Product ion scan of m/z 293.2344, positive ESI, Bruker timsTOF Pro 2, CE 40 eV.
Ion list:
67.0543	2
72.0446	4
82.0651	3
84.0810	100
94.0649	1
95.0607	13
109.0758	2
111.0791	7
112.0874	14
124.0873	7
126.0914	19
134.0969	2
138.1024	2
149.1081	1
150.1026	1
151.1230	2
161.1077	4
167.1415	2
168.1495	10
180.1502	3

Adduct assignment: [M+H]+. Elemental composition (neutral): C16H28N4O. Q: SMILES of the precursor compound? CCc1c(NC2CCN(C(C)=O)CC2)cnn1CC(C)C.
